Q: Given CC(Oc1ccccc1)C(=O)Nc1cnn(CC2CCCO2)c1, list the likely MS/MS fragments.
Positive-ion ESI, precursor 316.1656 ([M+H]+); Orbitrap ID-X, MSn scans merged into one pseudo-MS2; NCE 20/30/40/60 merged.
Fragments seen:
| No. | Mass | I(rel) | Ion |
| ----- | ----- | ----- | ----- |
| 1 | 43.0178 | 160 | C2H3O+ |
| 2 | 51.0229 | 100 | C4H3+ |
| 3 | 57.0698 | 52 | C4H9+ |
| 4 | 67.0541 | 123 | C5H7+ |
| 5 | 71.0490 | 117 | C4H7O+ |
| 6 | 77.0385 | 45 | C6H5+ |
| 7 | 85.0647 | 175 | C5H9O+ |
| 8 | 93.0698 | 49 | C7H9+ |
| 9 | 95.0490 | 140 | C6H7O+ |
| 10 | 96.0555 | 149 | C4H6N3+ |
| 11 | 110.0712 | 74 | C5H8N3+ |
| 12 | 121.0647 | 127 | C8H9O+ |
| 13 | 152.0817 | 46 | C7H10N3O+ |
| 14 | 167.1053 | 231 | C8H13N3O+ |
| 15 | 168.1131 | 226 | C8H14N3O+ |
| 16 | 194.1288 | 539 | C10H16N3O+ |
| 17 | 222.1238 | 232 | C11H16N3O2+ |
| 18 | 223.1316 | 274 |  |
| 19 | 232.1083 | 35 | C12H14N3O2+ |
| 20 | 316.1658 | 1000 | C17H22N3O3+ |
